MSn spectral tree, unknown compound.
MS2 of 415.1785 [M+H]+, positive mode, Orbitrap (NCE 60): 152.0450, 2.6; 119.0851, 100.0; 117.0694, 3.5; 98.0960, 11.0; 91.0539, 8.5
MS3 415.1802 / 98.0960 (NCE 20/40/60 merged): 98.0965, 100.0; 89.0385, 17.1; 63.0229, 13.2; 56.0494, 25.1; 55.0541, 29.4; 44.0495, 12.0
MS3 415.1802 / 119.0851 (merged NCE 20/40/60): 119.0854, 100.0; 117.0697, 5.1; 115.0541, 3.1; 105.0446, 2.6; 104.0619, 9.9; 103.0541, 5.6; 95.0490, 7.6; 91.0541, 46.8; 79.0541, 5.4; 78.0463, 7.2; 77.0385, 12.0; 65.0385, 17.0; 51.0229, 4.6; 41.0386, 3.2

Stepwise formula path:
C21H27N4O3S+, minus C15H15N3O3S gives C6H12N+
C21H27N4O3S+, minus C12H16N4O3S gives C9H11+
1. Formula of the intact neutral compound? C21H26N4O3S
2. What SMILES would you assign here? Cc1ccc(C)c(Cn2nc3c(S(=O)(=O)N4CCCCCC4)cccn3c2=O)c1
